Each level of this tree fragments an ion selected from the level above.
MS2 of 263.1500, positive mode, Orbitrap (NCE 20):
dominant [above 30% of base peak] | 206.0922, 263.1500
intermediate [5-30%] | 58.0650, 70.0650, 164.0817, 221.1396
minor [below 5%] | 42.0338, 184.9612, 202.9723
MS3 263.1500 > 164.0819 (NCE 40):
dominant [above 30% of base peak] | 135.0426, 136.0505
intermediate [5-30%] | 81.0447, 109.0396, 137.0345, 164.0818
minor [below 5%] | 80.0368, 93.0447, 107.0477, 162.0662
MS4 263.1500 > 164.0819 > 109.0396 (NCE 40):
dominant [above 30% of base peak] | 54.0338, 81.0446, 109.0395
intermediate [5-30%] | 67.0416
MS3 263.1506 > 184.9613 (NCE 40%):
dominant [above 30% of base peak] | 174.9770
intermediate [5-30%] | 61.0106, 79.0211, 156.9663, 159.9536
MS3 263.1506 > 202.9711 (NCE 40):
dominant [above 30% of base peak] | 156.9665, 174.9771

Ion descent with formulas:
C13H19N4O2+ -(C5H9NO)-> C8H10N3O+ -(C3H5N)-> C5H5N2O+
Q: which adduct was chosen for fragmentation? [M+H]+. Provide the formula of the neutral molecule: C13H18N4O2. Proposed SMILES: CCN(C(C)=O)c1ccc(NC(=O)NC2CC2)cn1.
